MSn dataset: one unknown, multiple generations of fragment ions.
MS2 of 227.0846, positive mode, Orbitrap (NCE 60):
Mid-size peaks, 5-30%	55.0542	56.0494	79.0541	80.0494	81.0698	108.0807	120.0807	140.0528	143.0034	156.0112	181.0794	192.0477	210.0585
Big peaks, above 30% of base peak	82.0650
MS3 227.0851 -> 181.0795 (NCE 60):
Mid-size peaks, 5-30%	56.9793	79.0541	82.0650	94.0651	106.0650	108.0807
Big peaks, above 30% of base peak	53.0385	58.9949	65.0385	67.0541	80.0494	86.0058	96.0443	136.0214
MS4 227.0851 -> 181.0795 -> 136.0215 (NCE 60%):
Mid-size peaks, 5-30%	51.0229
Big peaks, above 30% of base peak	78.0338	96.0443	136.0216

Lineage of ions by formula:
C10H15N2O2S+ -(CH2O2)-> C9H13N2S+ -(C2H7N)-> C7H6NS+
1. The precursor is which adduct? [M+H]+
2. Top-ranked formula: C10H14N2O2S
3. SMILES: O=C(O)c1csc(CC2CCNCC2)n1
